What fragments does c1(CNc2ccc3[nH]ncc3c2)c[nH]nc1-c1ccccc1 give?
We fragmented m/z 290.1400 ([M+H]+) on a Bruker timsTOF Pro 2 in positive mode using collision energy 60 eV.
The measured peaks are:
s, 30-100% at m/z 140.049 [C10H6N+]	106.052	103.055	80.050	77.039 [C6H5+].
m, 5-30% at m/z 130.067	128.049 [C9H6N+]	116.048.
CCS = 240.4
